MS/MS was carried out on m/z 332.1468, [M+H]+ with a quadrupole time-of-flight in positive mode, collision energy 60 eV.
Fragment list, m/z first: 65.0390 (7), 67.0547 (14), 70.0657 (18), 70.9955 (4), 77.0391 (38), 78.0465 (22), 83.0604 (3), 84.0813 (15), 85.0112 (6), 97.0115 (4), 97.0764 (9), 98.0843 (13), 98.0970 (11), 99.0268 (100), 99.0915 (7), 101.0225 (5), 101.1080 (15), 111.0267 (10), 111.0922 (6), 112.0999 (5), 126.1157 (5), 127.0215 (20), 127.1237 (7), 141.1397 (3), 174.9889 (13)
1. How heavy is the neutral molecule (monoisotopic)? 331.1388
2. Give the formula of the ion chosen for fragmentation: C14H26N3O2S2+
3. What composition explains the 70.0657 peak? C4H8N+
4. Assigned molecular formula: C14H25N3O2S2
5. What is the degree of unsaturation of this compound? 4
6. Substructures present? tertiary amine, sulfonamide, piperazine, thiophene
7. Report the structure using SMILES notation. CCc1ccc(S(=O)(=O)NCC(C)N2CCN(C)CC2)s1
8. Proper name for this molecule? 5-ethyl-N-[2-(4-methylpiperazin-1-yl)propyl]thiophene-2-sulfonamide
